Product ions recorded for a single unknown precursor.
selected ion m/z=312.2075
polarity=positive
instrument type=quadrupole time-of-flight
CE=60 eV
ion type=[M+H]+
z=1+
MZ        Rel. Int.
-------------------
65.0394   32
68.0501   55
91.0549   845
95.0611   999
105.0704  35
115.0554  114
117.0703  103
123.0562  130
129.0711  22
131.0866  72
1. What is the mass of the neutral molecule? 311.1998
2. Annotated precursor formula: C19H26N3O+
3. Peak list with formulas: 123.0562 C6H7N2O+, 95.0611 C5H7N2+, 91.0549 C7H7+
4. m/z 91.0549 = C7H7+
5. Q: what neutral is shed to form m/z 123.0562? C13H19N
6. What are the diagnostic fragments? 91.0549 = benzyl/tropylium
7. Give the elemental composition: C19H25N3O
8. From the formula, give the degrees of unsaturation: 9
9. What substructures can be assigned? amide, benzene ring, piperidine, pyrazole
10. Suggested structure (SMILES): Cn1cc(CC(=O)N2CCCCC2CCc2ccccc2)cn1
